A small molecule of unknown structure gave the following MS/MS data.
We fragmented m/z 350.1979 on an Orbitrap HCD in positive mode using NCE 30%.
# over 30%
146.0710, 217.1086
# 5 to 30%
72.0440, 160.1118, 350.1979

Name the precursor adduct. [M+H]+. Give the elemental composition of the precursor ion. C20H24N5O+. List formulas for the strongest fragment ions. 217.1086 C11H13N4O+; 160.1118 C11H14N+; 146.0710 C8H8N3+; 72.0440 C3H6NO+. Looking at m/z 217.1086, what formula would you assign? C11H13N4O+. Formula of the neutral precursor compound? C20H23N5O. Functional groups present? amide, tertiary amine, benzene ring, pyridine, pyrazole. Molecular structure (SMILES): Cc1cnc2c(cnn2CC(=O)NCCN2CCc3ccccc3C2)c1.
